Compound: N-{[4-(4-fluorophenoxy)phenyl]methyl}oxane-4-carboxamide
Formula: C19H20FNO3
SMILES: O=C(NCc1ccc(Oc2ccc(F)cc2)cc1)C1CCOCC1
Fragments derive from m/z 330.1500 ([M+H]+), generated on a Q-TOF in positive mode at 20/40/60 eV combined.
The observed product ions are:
95.0297 6 C6H4F+
107.0498 5
152.0627 8
153.0702 10 C12H9+
171.0612 2 C12H8F+
173.0769 9 C12H10F+
201.0720 100 C13H10FO+
CCS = 187.3
